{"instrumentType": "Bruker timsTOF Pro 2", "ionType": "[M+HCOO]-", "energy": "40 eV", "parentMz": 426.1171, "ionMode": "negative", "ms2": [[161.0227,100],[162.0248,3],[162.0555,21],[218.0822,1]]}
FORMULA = C19H18F3NO4
SMILES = O=C1CCc2ccc(OCC(O)COc3ccccc3C(F)(F)F)cc2N1
NAME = 7-{2-hydroxy-3-[2-(trifluoromethyl)phenoxy]propoxy}-1,2,3,4-tetrahydroquinolin-2-one
